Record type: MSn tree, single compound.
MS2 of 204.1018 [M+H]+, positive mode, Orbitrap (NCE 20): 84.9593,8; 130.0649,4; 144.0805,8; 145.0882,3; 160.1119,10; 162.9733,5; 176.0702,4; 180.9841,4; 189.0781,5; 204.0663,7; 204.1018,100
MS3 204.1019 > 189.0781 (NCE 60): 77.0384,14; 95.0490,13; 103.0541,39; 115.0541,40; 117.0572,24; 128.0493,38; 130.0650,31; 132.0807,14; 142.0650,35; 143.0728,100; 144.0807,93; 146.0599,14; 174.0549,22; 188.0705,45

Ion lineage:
C12H14NO2+ -(CH3)-> C11H11NO2+
Formula	C12H13NO2
Smiles	CCc1cccc2c(CC(=O)O)c[nH]c12
Name	2-(7-ethyl-1H-indol-3-yl)acetic acid
